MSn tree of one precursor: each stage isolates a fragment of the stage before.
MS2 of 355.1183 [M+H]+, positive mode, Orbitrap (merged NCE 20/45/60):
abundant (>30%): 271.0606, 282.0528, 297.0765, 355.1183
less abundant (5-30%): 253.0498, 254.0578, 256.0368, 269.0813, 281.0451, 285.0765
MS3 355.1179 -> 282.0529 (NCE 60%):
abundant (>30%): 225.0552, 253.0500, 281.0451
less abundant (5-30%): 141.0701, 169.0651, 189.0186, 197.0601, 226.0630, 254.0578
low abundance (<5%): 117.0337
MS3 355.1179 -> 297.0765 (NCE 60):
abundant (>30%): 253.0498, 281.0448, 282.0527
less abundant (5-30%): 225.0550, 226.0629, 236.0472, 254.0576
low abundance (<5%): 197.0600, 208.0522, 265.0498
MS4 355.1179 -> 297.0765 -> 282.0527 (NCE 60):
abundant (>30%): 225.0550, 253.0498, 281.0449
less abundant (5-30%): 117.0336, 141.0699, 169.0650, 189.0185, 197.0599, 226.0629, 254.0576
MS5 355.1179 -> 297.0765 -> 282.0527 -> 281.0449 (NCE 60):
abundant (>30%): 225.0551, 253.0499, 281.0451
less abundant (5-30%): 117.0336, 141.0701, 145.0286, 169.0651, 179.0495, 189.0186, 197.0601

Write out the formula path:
C20H19O6+ -(C4H9O)-> C16H10O5+
C20H19O6+ -(C3H6O)-> C17H13O5+ -(CH3)-> C16H10O5+ -(H)-> C16H9O5+
Question: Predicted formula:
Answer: C20H18O6
Question: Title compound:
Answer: Chaetoxanthone B
Question: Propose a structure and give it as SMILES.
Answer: COc1cccc2oc3cc4c(c(O)c3c(=O)c12)C1CCCC(C)(O4)O1
